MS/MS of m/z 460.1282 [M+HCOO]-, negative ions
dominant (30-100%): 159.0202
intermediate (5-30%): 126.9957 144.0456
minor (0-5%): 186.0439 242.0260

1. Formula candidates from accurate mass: C21H22ClN3O4 (+0.3 ppm), C11H20ClF2N9O4 (+1.2 ppm), C15H26FNO9S (-3.0 ppm), C19H27ClNO5P (-3.7 ppm), C14H24F2N3O7P (-4.8 ppm); 83 CHNOPSFCl formulas within 5 ppm
2. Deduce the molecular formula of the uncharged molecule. C21H22ClN3O4
3. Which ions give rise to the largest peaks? 159.0202 C8H3N2O2-; 144.0456 C9H6NO-; 126.9957 C6H4ClO-
4. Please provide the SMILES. CC(Oc1ccccc1Cl)C(=O)Nc1ccc2onc(CN3CCOCC3)c2c1
5. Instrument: Orbitrap ID-X
6. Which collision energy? NCE 60
